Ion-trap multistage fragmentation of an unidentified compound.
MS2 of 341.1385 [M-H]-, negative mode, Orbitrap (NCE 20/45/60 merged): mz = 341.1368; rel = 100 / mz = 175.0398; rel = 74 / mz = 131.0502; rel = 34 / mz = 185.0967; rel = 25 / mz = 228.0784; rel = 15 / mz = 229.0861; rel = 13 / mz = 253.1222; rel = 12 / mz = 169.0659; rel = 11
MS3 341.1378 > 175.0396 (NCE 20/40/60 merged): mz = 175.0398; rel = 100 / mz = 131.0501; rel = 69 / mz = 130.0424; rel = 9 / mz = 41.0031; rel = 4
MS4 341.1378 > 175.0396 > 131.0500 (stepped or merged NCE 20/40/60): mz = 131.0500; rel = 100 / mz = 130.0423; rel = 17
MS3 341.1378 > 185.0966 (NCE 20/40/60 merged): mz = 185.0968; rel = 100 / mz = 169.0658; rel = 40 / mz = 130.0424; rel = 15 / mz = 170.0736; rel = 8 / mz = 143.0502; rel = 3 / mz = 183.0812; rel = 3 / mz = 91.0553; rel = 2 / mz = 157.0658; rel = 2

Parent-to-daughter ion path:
C20H21O5- -(C10H14O2)-> C10H7O3- -(CO2)-> C9H7O-
C20H21O5- -(C7H8O4)-> C13H13O-
{"formula": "C20H22O5", "class": "Phenylpropanoids and polyketides > Coumarins and derivatives > Hydroxycoumarins", "smiles": "C=CC(C)(CC1CC(C)C(=O)O1)c1c(O)c2c(C)cccc2oc1=O"}
